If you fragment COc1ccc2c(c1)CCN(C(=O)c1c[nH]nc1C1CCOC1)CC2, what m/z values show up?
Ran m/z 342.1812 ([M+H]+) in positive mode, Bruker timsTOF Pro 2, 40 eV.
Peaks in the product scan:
178.1229 100 C11H16NO+
176.1074 7 C11H14NO+
165.0657 15 C8H9N2O2+
161.0955 7 C11H13O+
149.0965 39 C10H13O+
147.0555 24 C8H7N2O+
137.0712 21 C7H9N2O+
135.0550 10 C7H7N2O+
121.0759 4 C7H9N2+
119.0605 74 C7H7N2+
109.0759 5 C6H9N2+
92.0497 14 C6H6N+
Ion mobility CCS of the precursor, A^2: 173.8
